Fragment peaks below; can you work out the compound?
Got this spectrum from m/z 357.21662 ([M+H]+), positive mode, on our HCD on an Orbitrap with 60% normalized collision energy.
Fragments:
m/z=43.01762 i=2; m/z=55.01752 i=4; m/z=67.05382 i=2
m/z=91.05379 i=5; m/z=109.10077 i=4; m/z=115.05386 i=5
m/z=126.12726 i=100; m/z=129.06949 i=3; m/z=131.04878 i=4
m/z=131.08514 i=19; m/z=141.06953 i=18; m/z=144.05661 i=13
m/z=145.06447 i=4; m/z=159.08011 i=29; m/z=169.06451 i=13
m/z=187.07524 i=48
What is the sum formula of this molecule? C21H28N2O3. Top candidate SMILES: CC1(C)CCC(NC(=O)C2CC23CCOc2ccccc23)(C(N)=O)CC1.
